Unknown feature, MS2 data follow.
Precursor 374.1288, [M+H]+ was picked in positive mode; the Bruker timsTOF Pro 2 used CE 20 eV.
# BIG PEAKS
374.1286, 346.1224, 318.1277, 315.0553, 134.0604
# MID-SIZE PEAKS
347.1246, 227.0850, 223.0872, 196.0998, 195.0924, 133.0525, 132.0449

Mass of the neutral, [M+H]+ basis: 374.1288 - 1.0073 = 373.1215 Da
104 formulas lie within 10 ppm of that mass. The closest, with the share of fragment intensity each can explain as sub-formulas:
C25H15N3O 0.0 ppm, 88%
C15H13F2N9O +1.1 ppm, 93%
C17H19N5O3S +1.8 ppm, 93%
C15H21FN3O5P +3.3 ppm, 89%
Product-ion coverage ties C17H19N5O3S with C15H13F2N9O; formula assigned as C17H19N5O3S (+1.8 ppm, RDBE 11).
Candidate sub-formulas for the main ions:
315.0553 C14H11N4O3S+, loss of C3H9N
227.0850 C10H15N2O2S+, loss of C7H5N3O
134.0604 C8H8NO+, loss of C9H12N4O2S
132.0449 C8H6NO+, loss of C9H14N4O2S
Substructures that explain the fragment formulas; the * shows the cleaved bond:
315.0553 *S(=O)(=O)c1ccc(NC(=O)Cn2nnc3ccccc32)cc1
134.0604 *CC(=O)Nc1ccc(*)cc1
132.0449 *CC(=O)Nc1ccc(*)cc1
The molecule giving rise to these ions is CC(C)NS(=O)(=O)c1ccc(NC(=O)Cn2nnc3ccccc32)cc1 (C17H19N5O3S).
